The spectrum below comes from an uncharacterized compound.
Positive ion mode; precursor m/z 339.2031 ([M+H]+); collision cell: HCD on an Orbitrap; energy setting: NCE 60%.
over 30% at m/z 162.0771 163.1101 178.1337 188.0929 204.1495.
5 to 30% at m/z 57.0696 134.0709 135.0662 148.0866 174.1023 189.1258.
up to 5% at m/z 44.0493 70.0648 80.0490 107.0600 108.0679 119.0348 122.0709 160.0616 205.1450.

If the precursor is [M+H]+, then M = 339.2031 - 1.0073 = 338.1958 Da.
Candidates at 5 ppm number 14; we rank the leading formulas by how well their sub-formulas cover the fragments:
C17H22N8 -2.7 ppm, 100%
C16H26N4O4 +1.2 ppm, 61%
C10H27N8O3P +4.3 ppm, 35%
C9H23F5N8 -2.2 ppm, 21%
A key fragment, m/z 162.0771, matches C7H8N5+ derived from C17H22N8 and has no counterpart in C16H26N4O4.
Final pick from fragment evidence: C17H22N8, at -2.7 ppm, RDBE 11.
Key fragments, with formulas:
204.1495 C12H18N3+, loss of C5H5N5
189.1258 C11H15N3+, loss of C6H8N5
188.0929 C9H10N5+, loss of C8H13N3
178.1337 C10H16N3+, loss of C7H7N5
163.1101 C9H13N3+, loss of C8H10N5
162.0771 C7H8N5+, loss of C10H15N3
148.0866 C8H10N3+, loss of C9H13N5
134.0709 C7H8N3+, loss of C10H15N5
57.0696 C4H9+, loss of C13H14N8; butyl cation
Substructures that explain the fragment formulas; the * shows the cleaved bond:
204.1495 *CCN(CC*)c1ccc(C(C)(C)C)nn1
188.0929 *CCN(CC*)c1ncnc2[nH]ncc12
148.0866 *N(*)c1ccc(C(C)(C)C)nn1
57.0696 *C(C)(C)C
So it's CC(C)(C)c1ccc(N2CCN(c3ncnc4[nH]ncc34)CC2)nn1, which fits C17H22N8.
